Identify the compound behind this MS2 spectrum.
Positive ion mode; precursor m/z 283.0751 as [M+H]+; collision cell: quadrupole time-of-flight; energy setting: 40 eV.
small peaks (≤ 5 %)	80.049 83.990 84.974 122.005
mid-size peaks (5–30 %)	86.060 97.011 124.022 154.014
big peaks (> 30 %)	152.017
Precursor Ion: C12H15N2O4S+
Fragments: 152.017 C7H6NOS+, 124.022 C6H6NS+, 86.060 C4H8NO+
Formula: C12H14N2O4S
Name: 4-(2-cyclopropyl-1,3-thiazole-4-carbonyl)morpholine-3-carboxylic acid
Smiles: s1cc(C(=O)N2CCOCC2C(=O)O)nc1C1CC1
